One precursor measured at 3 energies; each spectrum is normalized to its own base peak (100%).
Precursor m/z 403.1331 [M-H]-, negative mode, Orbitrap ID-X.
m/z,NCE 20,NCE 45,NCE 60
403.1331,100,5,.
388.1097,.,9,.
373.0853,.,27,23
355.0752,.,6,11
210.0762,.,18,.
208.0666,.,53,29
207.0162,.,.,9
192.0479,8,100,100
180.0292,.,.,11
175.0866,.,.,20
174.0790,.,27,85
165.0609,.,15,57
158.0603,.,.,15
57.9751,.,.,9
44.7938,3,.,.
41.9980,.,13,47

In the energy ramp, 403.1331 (C20H23N2O5S-) starts as the base peak and 192.0479 (C10H10NOS-) ends as it.
{"fragments": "373.0853 C18H17N2O5S-, 355.0752 C18H15N2O4S-, 210.0762 C10H12NO4-, 192.0479 C10H10NOS-, 165.0609 C9H11NS-, 41.9980 CNO-", "formula": "C20H24N2O5S", "smiles": "COc1cc(C(=O)Nc2sc3c(c2C(N)=O)CCCCC3)cc(OC)c1OC", "name": "2-[(3,4,5-trimethoxybenzoyl)amino]-5,6,7,8-tetrahydro-4H-cyclohepta[b]thiophene-3-carboxamide"}
